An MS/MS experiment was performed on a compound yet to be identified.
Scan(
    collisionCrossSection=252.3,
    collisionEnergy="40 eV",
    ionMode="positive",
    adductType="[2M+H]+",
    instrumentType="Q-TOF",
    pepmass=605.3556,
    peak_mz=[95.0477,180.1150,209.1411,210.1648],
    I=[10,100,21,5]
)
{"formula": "C16H22N4O2", "smiles": "Cc1ccc(CNCC2CC(=O)N(C)C2c2cnn(C)c2)o1"}
